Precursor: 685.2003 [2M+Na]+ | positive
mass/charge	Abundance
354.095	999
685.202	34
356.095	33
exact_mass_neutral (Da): 331.1054
Molecular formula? C15H19F2NO3S
Instrument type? Bruker timsTOF Pro 2
Collision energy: 20 eV
Collision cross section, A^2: 249.2
